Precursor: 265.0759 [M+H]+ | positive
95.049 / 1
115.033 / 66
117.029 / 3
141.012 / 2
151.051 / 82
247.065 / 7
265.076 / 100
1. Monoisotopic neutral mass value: 264.0681
2. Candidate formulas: C11H12N4O2S (+2.0 ppm), C6H12F4N4OS (+6.9 ppm), C10H16O6S (+7.1 ppm); 28 CHNOPSFCl formulas within 10 ppm
3. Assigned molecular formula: C11H12N4O2S
4. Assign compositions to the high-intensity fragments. 247.065 C11H11N4OS+, 151.051 C7H7N2O2+, 115.033 C4H7N2S+
5. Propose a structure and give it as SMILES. Cc1cnc(NC(=O)c2c(C)c(C)n[nH]c2=O)s1
6. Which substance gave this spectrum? 5,6-dimethyl-N-(5-methyl-1,3-thiazol-2-yl)-3-oxo-2,3-dihydropyridazine-4-carboxamide
7. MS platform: Bruker timsTOF Pro 2
8. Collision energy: 20 eV
9. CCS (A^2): 153.5
